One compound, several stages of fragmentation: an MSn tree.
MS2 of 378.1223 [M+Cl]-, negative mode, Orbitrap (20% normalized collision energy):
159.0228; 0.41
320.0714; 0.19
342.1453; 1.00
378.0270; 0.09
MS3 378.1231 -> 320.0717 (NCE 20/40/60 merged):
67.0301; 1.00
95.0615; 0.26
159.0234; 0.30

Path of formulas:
C18H21ClN3O4- -(C2H6N2)-> C16H15ClNO4-
Formula: C18H21N3O4
Smiles: O=C(CN1C(=O)NC2(CCCC2)C1=O)NC1c2ccccc2CC1O
